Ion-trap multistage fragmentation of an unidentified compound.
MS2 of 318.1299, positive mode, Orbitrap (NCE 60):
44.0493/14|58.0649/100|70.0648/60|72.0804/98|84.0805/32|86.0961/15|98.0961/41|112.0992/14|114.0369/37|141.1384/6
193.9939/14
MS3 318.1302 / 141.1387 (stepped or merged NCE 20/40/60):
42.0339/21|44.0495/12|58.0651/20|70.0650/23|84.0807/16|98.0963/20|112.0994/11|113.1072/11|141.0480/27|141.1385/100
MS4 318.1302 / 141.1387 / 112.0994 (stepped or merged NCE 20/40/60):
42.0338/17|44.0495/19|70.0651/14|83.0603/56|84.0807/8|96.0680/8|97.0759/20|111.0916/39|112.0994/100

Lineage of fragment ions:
C13H24N3O2S2+, minus C5H7NO2S2 gives C8H17N2+, minus C2H5 gives C6H12N2+
1. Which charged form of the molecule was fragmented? [M+H]+
2. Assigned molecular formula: C13H23N3O2S2
3. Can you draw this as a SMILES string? CCC1CN(C)CCCN1S(=O)(=O)c1nc(C)c(C)s1
